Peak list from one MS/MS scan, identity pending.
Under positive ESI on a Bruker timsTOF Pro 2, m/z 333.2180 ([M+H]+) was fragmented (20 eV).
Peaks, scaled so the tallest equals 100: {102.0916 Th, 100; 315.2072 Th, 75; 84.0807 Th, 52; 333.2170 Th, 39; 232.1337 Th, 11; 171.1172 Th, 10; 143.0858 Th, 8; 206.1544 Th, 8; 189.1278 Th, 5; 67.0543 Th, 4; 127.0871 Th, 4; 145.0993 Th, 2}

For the [M+H]+ case the neutral comes to 333.2180 - 1.0073 = 332.2107 Da.
19 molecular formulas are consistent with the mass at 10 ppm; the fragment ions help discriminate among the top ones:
C19H28N2O3 +2.2 ppm, 99%
C9H26F2N8O3 +3.4 ppm, 72%
C14H29ClN6O +4.8 ppm, 88%
Given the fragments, C19H28N2O3 is the most plausible formula (+2.2 ppm; RDBE 7).
Here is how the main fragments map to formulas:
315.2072 C19H27N2O2+, loss of water (H2O)
232.1337 C14H18NO2+, loss of C5H11NO
206.1544 C13H20NO+, loss of C6H9NO2
171.1172 C13H15+, loss of C6H14N2O3
143.0858 C11H11+, loss of C8H18N2O3
102.0916 C5H12NO+, loss of C14H17NO2
84.0807 C5H10N+, loss of C14H19NO3
Q: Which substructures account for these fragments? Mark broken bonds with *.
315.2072 *C1(CNC(=O)NCC2(c3ccc(C)cc3)CCOCC2)CCC1
232.1337 *C(=O)NCC1(c2ccc(C)cc2)CCOCC1
206.1544 *NCC1(c2ccc(C)cc2)CCOCC1
102.0916 *NCC1(O)CCC1
This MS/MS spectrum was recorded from N(CC1(c2ccc(C)cc2)CCOCC1)C(=O)NCC1(O)CCC1, which has the formula C19H28N2O3.
